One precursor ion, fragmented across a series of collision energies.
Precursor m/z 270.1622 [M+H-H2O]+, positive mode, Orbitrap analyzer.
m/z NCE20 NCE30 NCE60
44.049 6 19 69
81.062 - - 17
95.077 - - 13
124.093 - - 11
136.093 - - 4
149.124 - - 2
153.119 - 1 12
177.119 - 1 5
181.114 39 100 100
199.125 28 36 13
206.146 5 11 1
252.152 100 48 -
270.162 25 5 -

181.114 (C8H14BN2O2+) becomes the base peak at high energy, while 252.152 (C11H19BN3O3+) holds that role at low energy.
What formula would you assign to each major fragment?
252.152 C11H19BN3O3+; 206.146 C10H17BN3O+; 199.125 C8H16BN2O3+; 181.114 C8H14BN2O2+; 153.119 C7H14BN2O+; 124.093 C6H11BNO+; 44.049 C2H6N+
Empirical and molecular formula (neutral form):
C11H22BN3O5
Library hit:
Numidargistat
Please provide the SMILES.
OB(O)CCCC1CN(C(=O)C(C)N)CC1(N)C(=O)O
